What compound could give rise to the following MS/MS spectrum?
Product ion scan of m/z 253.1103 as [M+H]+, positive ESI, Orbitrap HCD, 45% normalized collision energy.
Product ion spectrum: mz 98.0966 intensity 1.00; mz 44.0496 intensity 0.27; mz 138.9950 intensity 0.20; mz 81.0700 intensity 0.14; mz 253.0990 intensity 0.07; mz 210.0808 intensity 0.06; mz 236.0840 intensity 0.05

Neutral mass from [M+H]+: 253.1103 - 1.0073 = 252.1030 Da.
8 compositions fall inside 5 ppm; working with C13H17ClN2O (+0.3 ppm; RDBE 6).
Sub-formulas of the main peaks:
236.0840 C13H15ClNO+, loss of ammonia (H3N)
138.9950 C7H4ClO+, loss of C6H14N2
98.0966 C6H12N+, loss of C7H6ClNO
81.0700 C6H9+, loss of C7H9ClN2O
44.0496 C2H6N+, loss of C11H12ClNO
Annotated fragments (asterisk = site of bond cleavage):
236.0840 *CCCC(CC*)NC(=O)c1cccc(Cl)c1
138.9950 *C(=O)c1cccc(Cl)c1
98.0966 *C1CCCNCC1
Our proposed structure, O=C(NC1CCCNCC1)c1cccc(Cl)c1, matches the formula C13H17ClN2O.
